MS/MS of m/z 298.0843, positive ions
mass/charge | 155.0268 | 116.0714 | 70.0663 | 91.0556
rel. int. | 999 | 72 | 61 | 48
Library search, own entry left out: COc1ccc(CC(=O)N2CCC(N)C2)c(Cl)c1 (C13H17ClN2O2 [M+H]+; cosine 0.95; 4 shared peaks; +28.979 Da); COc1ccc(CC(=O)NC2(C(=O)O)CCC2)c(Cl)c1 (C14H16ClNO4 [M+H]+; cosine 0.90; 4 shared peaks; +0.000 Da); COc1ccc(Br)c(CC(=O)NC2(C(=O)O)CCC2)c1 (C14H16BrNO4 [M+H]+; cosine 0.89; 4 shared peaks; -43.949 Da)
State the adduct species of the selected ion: [M+H]+
MolecularFormula: C14H16ClNO4
Which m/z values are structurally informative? 91.0556 = benzyl/tropylium, 70.0663 = pyrrolinium (proline/pyrrolidine immonium)
Candidate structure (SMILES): COc1ccc(CC(=O)N2CCCC2C(=O)O)c(Cl)c1
Instrument: Bruker timsTOF Pro 2
CE: 40 eV
Collision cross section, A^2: 164.4
